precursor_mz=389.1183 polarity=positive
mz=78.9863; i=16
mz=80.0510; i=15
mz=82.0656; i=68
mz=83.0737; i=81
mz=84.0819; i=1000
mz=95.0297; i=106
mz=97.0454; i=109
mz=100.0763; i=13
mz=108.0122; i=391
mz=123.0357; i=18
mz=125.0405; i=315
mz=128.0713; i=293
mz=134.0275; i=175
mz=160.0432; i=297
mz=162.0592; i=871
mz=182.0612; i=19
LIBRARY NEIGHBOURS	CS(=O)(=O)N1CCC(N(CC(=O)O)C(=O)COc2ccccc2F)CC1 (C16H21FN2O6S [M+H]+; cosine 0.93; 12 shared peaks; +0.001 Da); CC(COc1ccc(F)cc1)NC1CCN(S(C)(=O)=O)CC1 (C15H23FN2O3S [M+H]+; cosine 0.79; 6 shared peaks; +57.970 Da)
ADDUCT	[M+H]+
FORMULA	C16H21FN2O6S
FRAGMENTS	162.0592 C6H12NO2S+, 160.0432 C6H10NO2S+, 125.0405 C7H6FO+, 108.0122 C2H6NO2S+, 84.0819 C5H10N+
NAME	2-[2-(4-fluorophenoxy)-N-(1-methanesulfonylpiperidin-4-yl)acetamido]acetic acid
SMILES	c1(OCC(=O)N(CC(=O)O)C2CCN(S(C)(=O)=O)CC2)ccc(F)cc1
INSTRUMENT	Bruker timsTOF Pro 2
COLLISION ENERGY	40 eV
CCS	190.3
